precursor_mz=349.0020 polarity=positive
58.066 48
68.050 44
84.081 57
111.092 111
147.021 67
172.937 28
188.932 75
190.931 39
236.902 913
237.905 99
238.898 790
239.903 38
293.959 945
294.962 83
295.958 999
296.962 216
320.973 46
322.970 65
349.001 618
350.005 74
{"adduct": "[M+H]+", "formula": "C12H14BrFN2O2S", "fragments": "293.959 C9H10BrFNO2S+; 236.902 C6H3BrFO2S+; 111.092 C6H11N2+; 84.081 C5H10N+; 58.066 C3H8N+", "name": "4-bromo-N-(2-cyano-2-methylethyl)-N-ethyl-2-fluorobenzene-1-sulfonamide", "smiles": "CCN(CC(C)C#N)S(=O)(=O)c1ccc(Br)cc1F", "instrument": "Bruker timsTOF Pro 2", "collision_energy": "20 eV", "ccs": "161.5"}
